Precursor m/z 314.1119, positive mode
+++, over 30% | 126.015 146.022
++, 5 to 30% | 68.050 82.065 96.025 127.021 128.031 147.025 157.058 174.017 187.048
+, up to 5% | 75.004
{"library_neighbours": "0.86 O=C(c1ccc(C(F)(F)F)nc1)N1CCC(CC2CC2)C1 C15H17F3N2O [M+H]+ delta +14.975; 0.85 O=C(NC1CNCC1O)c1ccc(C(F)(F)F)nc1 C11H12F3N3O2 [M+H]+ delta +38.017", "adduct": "[M+H]+", "formula": "C14H14F3N3O2", "fragments": "187.048 C8H6F3N2+; 146.022 C6H3F3N+; 126.015 C6H2F2N+", "groups": "amide; pyridine; trifluoromethyl", "smiles": "Cc1noc(C)c1CN(C)C(=O)c1ccc(C(F)(F)F)nc1", "instrument": "Bruker timsTOF Pro 2", "collision_energy": "60 eV", "ccs": "172.7"}
